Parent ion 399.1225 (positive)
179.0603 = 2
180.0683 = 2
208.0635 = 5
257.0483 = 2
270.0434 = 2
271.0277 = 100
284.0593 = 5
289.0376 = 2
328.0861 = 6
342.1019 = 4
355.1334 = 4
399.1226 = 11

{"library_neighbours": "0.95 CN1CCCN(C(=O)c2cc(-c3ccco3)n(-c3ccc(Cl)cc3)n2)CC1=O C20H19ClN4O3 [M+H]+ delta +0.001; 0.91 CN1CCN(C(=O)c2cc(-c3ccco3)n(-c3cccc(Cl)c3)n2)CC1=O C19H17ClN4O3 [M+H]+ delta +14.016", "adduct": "[M+H]+", "candidate_formulas": "C20H19ClN4O3 (+1.6 ppm), C18H20F6OS (+3.3 ppm), C18H15F5N4O (-3.5 ppm), C14H19F4N4O3P (+5.4 ppm), C18H26ClF3S2 (+9.0 ppm); 188 CHNOPSFCl formulas within 10 ppm", "formula": "C20H19ClN4O3", "precursor_ion": "C20H20ClN4O3+", "fragments": "328.0861 C17H15ClN3O2+, 284.0593 C15H11ClN3O+, 271.0277 C14H8ClN2O2+", "smiles": "CN1CCCN(C(=O)c2cc(-c3ccco3)n(-c3cccc(Cl)c3)n2)CC1=O", "name": "4-[1-(3-chlorophenyl)-5-(furan-2-yl)-1H-pyrazole-3-carbonyl]-1-methyl-1,4-diazepan-2-one", "instrument": "Bruker timsTOF Pro 2", "collision_energy": "40 eV", "ccs": "192.2"}
